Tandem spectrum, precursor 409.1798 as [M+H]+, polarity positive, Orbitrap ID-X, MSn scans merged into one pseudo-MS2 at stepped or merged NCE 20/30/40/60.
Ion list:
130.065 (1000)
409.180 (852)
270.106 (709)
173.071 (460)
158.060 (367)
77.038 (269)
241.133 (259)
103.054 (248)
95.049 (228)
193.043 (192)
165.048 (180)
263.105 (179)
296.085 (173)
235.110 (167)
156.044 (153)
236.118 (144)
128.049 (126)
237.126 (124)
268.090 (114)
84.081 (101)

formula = C21H24N6OS
smiles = Cc1cc(C)nc(SCc2c(C(=O)NC3CCCC3)nnn2-c2ccccc2)n1
